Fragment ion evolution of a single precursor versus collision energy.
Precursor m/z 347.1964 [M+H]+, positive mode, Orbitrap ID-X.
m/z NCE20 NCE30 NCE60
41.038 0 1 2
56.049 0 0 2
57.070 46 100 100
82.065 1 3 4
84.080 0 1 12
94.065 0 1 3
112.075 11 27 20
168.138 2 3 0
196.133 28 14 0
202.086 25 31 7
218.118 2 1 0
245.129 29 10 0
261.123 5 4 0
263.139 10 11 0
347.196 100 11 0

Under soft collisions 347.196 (C19H27N2O4+) leads; under hard collisions 57.070 (C4H9+) leads.
FORMULA	C19H26N2O4
SMILES	CC(C)(C)C(=O)N1CCC(C(=O)Nc2ccc3c(c2)OCCO3)CC1
